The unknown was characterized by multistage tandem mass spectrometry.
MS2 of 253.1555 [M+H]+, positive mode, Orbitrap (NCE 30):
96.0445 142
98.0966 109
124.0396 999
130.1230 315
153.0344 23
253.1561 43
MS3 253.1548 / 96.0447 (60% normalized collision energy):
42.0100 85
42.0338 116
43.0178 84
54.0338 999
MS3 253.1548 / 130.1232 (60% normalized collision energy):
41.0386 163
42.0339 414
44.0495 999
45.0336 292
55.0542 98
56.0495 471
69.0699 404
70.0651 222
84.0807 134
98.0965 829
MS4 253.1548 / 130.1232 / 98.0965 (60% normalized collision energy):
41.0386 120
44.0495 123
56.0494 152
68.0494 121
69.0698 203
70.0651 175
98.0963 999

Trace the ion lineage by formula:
C13H21N2O3+, minus C8H15NO2 gives C5H6NO+
C13H21N2O3+, minus C6H5NO2 gives C7H16NO+, minus CH4O gives C6H12N+
{"formula": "C13H20N2O3", "smiles": "C1CC(COC)CCN1C(=O)CCc1ccon1"}
